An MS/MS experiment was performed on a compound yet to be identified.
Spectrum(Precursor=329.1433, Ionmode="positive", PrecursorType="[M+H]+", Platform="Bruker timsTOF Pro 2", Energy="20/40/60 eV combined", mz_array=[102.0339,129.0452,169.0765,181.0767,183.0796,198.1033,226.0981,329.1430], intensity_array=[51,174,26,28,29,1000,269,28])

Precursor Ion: C17H21N4OS+
Fragments: 226.0981 C13H12N3O+, 198.1033 C12H12N3+, 129.0452 C8H5N2+
Formula: C17H20N4OS
Rdbe: 10
Groups: amide, aniline nitrogen, thioether, benzene ring, pyrrolidine
Smiles: O=C(C1CCCN1c1cnc2ccccc2n1)N1CCSCC1
Name: 2-[2-(thiomorpholine-4-carbonyl)pyrrolidin-1-yl]quinoxaline
